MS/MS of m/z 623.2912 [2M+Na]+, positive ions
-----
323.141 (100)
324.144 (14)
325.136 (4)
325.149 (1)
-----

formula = C14H24N2O3S
instrument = Bruker timsTOF Pro 2
collision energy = 60 eV
ccs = 250.2
